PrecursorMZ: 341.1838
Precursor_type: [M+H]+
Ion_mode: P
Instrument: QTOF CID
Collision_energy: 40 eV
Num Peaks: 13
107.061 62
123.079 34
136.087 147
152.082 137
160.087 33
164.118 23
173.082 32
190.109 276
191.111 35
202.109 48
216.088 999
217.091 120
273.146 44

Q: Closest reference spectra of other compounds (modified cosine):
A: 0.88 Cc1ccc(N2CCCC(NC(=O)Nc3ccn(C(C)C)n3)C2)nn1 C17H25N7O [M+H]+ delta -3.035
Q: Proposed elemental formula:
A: C16H20N8O
Q: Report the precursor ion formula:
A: C16H21N8O+
Q: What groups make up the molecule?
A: urea; imidazole; pyrazole; pyrimidine
Q: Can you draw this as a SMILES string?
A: Cc1cc(C)nc(-n2nccc2NC(=O)NCCCn2ccnc2)n1
